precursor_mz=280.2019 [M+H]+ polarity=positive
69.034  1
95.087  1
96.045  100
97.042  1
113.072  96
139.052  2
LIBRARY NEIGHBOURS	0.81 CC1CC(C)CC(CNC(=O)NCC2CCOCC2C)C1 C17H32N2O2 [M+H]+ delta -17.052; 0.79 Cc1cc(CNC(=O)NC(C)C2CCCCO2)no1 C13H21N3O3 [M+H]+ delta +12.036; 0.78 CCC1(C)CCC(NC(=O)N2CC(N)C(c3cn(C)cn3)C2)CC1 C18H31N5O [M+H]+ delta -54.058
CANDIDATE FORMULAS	C15H25N3O2 (-0.2 ppm), C12H26FN3O3 (-4.3 ppm), C8H22FN9O (+5.3 ppm), C13H24F3N3 (+8.6 ppm); 9 CHNOPSFCl formulas within 10 ppm
FORMULA	C15H25N3O2
PRECURSOR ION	C15H26N3O2+
FRAGMENTS	113.072 C5H9N2O+; 96.045 C5H6NO+
SMILES	Cc1ocnc1CNC(=O)NC1CCCCC1C(C)C
INSTRUMENT	Bruker timsTOF Pro 2
COLLISION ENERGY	20 eV
CCS	169.8
